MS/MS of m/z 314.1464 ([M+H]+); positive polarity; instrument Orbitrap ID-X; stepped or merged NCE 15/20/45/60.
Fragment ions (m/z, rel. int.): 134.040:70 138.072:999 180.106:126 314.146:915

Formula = C18H17F2N3
Smiles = N#Cc1ccc(CN2CCN(c3ccccc3F)CC2)c(F)c1
